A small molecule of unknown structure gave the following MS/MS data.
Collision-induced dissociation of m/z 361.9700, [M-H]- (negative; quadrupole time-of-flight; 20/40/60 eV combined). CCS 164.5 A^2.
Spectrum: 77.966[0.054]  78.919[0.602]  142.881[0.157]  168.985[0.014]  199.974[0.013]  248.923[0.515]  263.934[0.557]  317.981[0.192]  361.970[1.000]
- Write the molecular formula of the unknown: C12H14BrNO5S
- Structural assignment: COc1ccc(Br)c(S(=O)(=O)NC2CC(C(=O)O)C2)c1
